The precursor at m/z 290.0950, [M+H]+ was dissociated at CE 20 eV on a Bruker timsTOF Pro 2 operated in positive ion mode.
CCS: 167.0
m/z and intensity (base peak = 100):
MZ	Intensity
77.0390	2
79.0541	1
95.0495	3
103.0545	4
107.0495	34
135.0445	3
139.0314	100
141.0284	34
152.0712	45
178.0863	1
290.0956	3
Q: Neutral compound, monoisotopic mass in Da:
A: 289.0870
Q: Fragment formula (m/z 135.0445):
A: C8H7O2+
Q: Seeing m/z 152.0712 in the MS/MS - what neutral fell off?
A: C8H7Cl
Q: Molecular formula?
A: C16H16ClNO2
Q: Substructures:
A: amide, benzene ring, aryl chloride
Q: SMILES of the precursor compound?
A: CC(NC(=O)COc1ccccc1)c1ccccc1Cl
